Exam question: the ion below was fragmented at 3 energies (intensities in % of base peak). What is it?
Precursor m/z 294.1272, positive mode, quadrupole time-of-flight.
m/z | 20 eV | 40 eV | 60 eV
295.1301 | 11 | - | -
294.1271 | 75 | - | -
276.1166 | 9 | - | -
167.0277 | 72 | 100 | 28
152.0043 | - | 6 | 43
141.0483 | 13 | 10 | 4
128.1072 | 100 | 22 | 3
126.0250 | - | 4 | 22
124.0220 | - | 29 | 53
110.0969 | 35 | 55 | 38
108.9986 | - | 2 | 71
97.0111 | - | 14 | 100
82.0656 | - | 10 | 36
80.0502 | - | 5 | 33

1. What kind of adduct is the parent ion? [M+H]+
2. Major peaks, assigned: 167.0277 C7H7N2OS+, 152.0043 C6H4N2OS+, 141.0483 C6H9N2S+, 128.1072 C7H14NO+, 126.0250 C5H6N2S+, 124.0220 C6H6NS+, 110.0969 C7H12N+, 108.9986 C5H3NS+
3. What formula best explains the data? C14H19N3O2S
4. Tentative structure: CSc1ccc(NC(=O)N2CCCC3CC32CO)nc1
